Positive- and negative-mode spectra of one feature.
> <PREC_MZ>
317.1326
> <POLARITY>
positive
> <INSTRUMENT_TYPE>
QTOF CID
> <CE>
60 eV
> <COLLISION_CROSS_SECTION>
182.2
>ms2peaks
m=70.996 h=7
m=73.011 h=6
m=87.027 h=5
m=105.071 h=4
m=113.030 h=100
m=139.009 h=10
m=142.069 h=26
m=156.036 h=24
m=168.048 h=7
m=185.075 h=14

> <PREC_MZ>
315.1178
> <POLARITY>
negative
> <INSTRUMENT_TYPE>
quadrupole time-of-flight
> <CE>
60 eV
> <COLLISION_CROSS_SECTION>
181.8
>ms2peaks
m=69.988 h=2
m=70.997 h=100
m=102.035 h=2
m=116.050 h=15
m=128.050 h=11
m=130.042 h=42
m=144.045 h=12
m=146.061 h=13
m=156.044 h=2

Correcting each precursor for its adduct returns 316.1253 from 317.1326 as [M+H]+; 316.1251 from 315.1178 as [M-H]-.
Deduce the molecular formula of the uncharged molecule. C17H20N2O2S. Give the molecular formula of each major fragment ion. from the [M+H]+ precursor, 185.075 C8H13N2OS+, 156.036 C6H8N2OS+, 142.069 C7H12NS+, 139.009 C6H5NOS+, 113.030 C5H7NS+. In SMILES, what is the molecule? CCCc1nc(C)c(C(=O)NC2c3ccccc3CC2O)s1.
